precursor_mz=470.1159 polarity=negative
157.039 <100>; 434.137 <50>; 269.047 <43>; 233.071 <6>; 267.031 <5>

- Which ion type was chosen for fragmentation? [M+Cl]-
- Based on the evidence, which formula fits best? C23H22ClN5O2
- Moieties: amide; benzene ring; indole; pyrazole; aryl chloride
- Can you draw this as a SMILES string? Cc1nn(C)c(C)c1CNC(=O)c1[nH]c2ccccc2c1NC(=O)c1ccc(Cl)cc1
- Which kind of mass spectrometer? Orbitrap ID-X
- CE: stepped or merged NCE 15/20/60
